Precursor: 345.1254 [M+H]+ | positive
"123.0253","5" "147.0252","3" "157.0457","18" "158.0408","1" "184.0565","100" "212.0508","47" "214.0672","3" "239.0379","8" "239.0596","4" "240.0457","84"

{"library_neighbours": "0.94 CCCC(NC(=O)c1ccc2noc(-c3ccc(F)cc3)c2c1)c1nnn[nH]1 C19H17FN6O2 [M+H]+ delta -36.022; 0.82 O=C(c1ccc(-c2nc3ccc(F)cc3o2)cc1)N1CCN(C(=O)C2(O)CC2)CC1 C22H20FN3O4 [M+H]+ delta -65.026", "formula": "C18H17FN2O4", "precursor_ion": "C18H18FN2O4+", "groups": "amide, alcohol, benzene ring, aryl fluoride", "smiles": "CC(CO)(CO)NC(=O)c1ccc2noc(-c3ccc(F)cc3)c2c1", "instrument": "Bruker timsTOF Pro 2", "collision_energy": "40 eV", "ccs": "186.0"}
